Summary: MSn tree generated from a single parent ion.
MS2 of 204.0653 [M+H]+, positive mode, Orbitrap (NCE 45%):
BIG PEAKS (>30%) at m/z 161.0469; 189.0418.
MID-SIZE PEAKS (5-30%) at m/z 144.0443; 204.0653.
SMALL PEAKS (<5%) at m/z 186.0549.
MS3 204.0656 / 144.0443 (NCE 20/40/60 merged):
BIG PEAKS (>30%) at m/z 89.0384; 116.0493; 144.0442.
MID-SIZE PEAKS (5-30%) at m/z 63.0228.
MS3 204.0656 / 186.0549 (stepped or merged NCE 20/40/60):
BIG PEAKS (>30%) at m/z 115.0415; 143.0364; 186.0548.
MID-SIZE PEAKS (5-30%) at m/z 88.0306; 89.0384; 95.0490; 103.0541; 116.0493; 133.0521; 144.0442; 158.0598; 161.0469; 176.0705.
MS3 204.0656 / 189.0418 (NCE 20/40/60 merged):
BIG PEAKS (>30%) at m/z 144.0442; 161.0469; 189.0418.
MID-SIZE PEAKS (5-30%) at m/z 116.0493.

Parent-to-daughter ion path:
C11H10NO3+, minus C2H4O2 gives C9H6NO+
C11H10NO3+, minus H2O gives C11H8NO2+
C11H10NO3+, minus CH3 gives C10H7NO3+
{"formula": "C11H9NO3", "smiles": "c12ccncc1c(C(=O)O)ccc2OC", "name": "5-methoxyisoquinoline-8-carboxylic acid"}
